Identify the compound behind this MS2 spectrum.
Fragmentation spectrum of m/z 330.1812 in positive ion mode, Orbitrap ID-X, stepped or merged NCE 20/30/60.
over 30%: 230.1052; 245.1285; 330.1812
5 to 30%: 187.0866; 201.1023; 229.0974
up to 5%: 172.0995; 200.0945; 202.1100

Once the [M+H]+ adduct is accounted for, M = 330.1812 - 1.0073 = 329.1739 Da.
Q: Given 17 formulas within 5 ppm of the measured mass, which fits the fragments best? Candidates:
C18H23N3O3 -0.1 ppm, 100%
C9H25FN7O3P -0.4 ppm, 66%
C13H24ClN7O +2.5 ppm, 83%
C12H24N7O2P +3.1 ppm, 87%
C11H20FN9O2 +4.6 ppm, 96%
Scoring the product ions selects C18H23N3O3 (mass error -0.1 ppm, RDBE 9).
Which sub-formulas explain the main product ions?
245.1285 C14H17N2O2+, loss of C4H7NO
230.1052 C13H14N2O2+, loss of C5H10NO
229.0974 C13H13N2O2+, loss of C5H11NO
201.1023 C12H13N2O+, loss of C6H11NO2
200.0945 C12H12N2O+, loss of C6H12NO2
With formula C18H23N3O3, the structure that explains the spectrum is COc1cc(OC)c2nc(C)c3c(c2c1)CN(C(=O)NC(C)C)C3.
